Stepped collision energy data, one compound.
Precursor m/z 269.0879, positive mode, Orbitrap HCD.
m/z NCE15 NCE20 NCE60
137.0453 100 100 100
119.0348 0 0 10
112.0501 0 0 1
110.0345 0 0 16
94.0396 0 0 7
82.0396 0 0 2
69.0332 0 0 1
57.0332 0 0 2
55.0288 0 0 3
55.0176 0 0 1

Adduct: [M+H]+
Formula: C10H12N4O5
Class: Purine nucleosides
Name: inosine
Smiles: c1nc2c(=O)nc[nH]c2n1C1OC(CO)C(O)C1O
